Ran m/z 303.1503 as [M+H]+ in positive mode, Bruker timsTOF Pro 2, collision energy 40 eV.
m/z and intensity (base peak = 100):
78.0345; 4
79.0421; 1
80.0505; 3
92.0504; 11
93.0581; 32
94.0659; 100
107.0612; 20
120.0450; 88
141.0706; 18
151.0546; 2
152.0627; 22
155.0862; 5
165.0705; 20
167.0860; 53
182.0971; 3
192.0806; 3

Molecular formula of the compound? C20H18N2O
Output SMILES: O=C(Cc1ccncc1)NC1CC1c1cccc2ccccc12
Which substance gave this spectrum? N-[(1R,2S)-2-(naphthalen-1-yl)cyclopropyl]-2-(pyridin-4-yl)acetamide
